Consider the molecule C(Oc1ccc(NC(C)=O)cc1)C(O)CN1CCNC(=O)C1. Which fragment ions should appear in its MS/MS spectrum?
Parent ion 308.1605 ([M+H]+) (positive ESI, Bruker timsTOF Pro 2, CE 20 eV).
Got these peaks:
87.091/3 [C4H11N2+] | 111.092/3 [C6H11N2+] | 157.098/7 [C7H13N2O2+] | 237.123/9 [C12H17N2O3+] | 238.155/8 [C12H20N3O2+] | 251.138/3 [C13H19N2O3+] | 262.156/9 [C14H20N3O2+] | 263.139/3 [C14H19N2O3+] | 266.150/49 [C13H20N3O3+] | 280.166/100 [C14H22N3O3+] | 290.150/9 [C15H20N3O3+] | 308.160/86 [C15H22N3O4+]
CCS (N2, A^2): 163.2
